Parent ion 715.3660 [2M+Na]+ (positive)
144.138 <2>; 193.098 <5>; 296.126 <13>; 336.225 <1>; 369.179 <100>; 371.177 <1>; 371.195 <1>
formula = C19H26N2O4
precursor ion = C38H52N4NaO8+
fragments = 369.179 C19H26N2NaO4+, 296.126 C16H19NNaO3+
smiles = CNC(=O)CC1(O)CCCN(C(=O)c2ccc(OC3CCC3)cc2)C1
instrument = Bruker timsTOF Pro 2
collision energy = 60 eV
ccs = 275.4
